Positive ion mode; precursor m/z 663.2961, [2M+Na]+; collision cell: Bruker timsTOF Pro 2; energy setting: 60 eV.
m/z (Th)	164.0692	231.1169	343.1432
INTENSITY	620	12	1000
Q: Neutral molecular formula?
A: C17H21FN2O3
Q: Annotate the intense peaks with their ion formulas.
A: 343.1432 C17H21FN2NaO3+, 164.0692 C7H11NNaO2+
Q: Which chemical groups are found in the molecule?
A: amide; alcohol; benzene ring; piperidine; aryl fluoride
Q: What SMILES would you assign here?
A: Fc1ccc2c(c1)CCN(C(=O)C1(O)CCCN(C(C)=O)C1)C2
